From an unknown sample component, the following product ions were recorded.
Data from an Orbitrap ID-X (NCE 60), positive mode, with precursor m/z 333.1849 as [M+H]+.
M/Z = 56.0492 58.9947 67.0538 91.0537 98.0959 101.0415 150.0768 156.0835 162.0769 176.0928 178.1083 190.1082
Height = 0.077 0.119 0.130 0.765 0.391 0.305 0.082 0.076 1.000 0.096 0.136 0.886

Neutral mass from [M+H]+: 333.1849 - 1.0073 = 332.1776 Da.
Filtering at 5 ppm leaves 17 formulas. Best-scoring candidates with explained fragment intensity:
C13H22F2N6O2 +1.2 ppm, 39%
C15H28N2O4S +1.9 ppm, 46%
C16H24N6S -2.1 ppm, 100%
C16H21FN6O +4.6 ppm, 88%
Flag: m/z 101.0415 has no C16H21FN6O-derived formula; C16H24N6S gives C5H9S+.
C16H24N6S was retained as the molecular formula: -2.1 ppm, RDBE 8, best fragment agreement.
Annotated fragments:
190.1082 C9H12N5+, loss of C7H13NS
178.1083 C8H12N5+, loss of C8H13NS
162.0769 C7H8N5+, loss of C9H17NS
101.0415 C5H9S+, loss of C11H16N6
98.0959 C6H12N+, loss of C10H13N5S
91.0537 C7H7+, loss of C9H18N6S
67.0538 C5H7+, loss of C11H18N6S
Fragments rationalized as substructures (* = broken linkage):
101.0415 *C1CCSCC1
Our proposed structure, Cn1cnc2c(N3CCCN(C4CCSCC4)CC3)ncnc21, matches the formula C16H24N6S.
